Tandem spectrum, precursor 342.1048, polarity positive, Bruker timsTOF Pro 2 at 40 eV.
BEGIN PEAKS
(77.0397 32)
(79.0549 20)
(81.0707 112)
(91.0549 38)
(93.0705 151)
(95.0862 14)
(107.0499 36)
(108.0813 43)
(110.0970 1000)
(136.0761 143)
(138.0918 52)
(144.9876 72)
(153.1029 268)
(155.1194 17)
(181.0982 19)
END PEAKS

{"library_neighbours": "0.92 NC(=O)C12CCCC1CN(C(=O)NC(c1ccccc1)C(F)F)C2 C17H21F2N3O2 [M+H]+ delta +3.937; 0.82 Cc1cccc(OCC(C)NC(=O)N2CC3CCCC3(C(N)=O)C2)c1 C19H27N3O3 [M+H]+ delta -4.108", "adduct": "[M+H]+", "neutral_mass": "341.0965", "candidate_formulas": "C15H20ClN3O2S (+3.1 ppm), C11H18F3N5S2 (+5.7 ppm), C20H20ClNS (-8.7 ppm), C14H19ClF3NO3 (-8.9 ppm); 78 CHNOPSFCl formulas within 10 ppm", "formula": "C15H20ClN3O2S", "fragments": "153.1029 C8H13N2O+, 136.0761 C8H10NO+, 110.0970 C7H12N+, 93.0705 C7H9+, 81.0707 C6H9+", "smiles": "N(CCc1ccc(Cl)s1)C(=O)N1CC2CCCC2(C(N)=O)C1", "name": "rac-(3aR,6aR)-N2-[2-(5-chlorothiophen-2-yl)ethyl]-octahydrocyclopenta[c]pyrrole-2,3a-dicarboxamide"}
